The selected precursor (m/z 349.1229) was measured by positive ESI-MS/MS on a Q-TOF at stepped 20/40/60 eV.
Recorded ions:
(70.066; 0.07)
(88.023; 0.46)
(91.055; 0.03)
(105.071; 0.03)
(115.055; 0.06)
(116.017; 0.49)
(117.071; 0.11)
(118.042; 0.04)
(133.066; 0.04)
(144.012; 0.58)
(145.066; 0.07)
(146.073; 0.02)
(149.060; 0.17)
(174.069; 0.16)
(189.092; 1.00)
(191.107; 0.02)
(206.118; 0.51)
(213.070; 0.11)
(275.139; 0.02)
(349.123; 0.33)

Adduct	[M+H]+
Formula	C17H20N2O4S
Groups	amide; lactam; thioether; benzene ring; pyrrolidine
Smiles	O1CCOc2ccc(C3CCCN3C(=O)CN3CSCC3=O)cc21
